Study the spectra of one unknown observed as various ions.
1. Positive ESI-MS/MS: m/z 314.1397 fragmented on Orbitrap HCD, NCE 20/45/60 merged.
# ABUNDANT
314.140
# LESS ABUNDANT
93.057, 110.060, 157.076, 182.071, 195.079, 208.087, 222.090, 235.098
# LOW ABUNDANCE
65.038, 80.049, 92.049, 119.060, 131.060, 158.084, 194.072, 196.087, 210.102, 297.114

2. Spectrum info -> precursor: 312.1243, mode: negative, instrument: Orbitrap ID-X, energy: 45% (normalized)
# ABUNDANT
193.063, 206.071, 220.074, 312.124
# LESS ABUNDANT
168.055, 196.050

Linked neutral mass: 313.1324 from 314.1397 as [M+H]+, 313.1316 from 312.1243 as [M-H]-
Q: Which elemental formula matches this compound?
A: C19H15N5
Q: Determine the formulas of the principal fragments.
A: from the [M-H]- precursor, 220.074 C13H8N4-, 206.071 C13H8N3-, 193.063 C12H7N3-
Q: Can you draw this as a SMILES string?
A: Cc1cc(NCc2ccccn2)n2c(nc3ccccc32)c1C#N
